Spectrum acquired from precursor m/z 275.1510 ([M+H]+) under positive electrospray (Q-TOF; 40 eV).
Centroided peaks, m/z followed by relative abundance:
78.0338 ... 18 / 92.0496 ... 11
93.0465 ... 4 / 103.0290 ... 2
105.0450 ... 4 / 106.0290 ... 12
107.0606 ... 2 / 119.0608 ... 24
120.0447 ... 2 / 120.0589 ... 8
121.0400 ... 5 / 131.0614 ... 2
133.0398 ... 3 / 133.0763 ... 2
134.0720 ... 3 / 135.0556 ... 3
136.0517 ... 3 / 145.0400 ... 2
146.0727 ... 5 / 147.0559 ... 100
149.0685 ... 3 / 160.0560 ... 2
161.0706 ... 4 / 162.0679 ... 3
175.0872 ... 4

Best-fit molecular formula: C14H18N4O2. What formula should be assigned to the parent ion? C14H19N4O2+. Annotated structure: CCC1CN(c2ncccc2-c2nc(C)no2)CCO1. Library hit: 2-ethyl-4-[3-(3-methyl-1,2,4-oxadiazol-5-yl)pyridin-2-yl]morpholine.
